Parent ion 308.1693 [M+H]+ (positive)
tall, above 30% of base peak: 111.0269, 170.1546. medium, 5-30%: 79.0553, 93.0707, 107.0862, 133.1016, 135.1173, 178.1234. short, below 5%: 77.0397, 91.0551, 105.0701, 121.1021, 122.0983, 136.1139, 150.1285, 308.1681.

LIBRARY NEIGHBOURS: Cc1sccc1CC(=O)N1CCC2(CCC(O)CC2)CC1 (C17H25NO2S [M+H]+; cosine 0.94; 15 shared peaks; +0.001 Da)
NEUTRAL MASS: 307.1606
CANDIDATE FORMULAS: C17H25NO2S (+4.6 ppm), C14H21N5O3 (-7.9 ppm), C14H23F2NO4 (+8.2 ppm); 16 CHNOPSFCl formulas within 10 ppm
FORMULA: C17H25NO2S
SMILES: CC(C(=O)N1CCC2(CCC(O)CC2)CC1)c1ccsc1
NAME: 1-{9-hydroxy-3-azaspiro[5.5]undecan-3-yl}-2-(thiophen-3-yl)propan-1-one
INSTRUMENT: Bruker timsTOF Pro 2
COLLISION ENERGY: 40 eV
CCS: 175.3
